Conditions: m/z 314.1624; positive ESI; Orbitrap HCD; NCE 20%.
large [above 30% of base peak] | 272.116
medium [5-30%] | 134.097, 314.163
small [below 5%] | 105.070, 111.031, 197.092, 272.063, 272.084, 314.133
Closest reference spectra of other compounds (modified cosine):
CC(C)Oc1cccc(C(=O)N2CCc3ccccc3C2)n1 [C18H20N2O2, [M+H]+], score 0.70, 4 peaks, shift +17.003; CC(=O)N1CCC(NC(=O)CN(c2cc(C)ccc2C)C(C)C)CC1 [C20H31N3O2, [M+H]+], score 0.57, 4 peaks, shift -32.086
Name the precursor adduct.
[M+H]+
What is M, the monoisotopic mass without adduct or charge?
313.1539
Based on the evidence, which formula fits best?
C16H19N5O2
Assign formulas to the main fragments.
272.116 C13H14N5O2+; 134.097 C9H12N+
Losses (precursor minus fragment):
C3H6 (propene) to 272.116
What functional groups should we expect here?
imide; urea; benzene ring
In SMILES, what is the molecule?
C1C(=O)N(c2ncnn2C(C)C)C(=O)N1CCc1ccccc1
Name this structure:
1-(2-phenylethyl)-3-[1-(propan-2-yl)-1H-1,2,4-triazol-5-yl]imidazolidine-2,4-dione
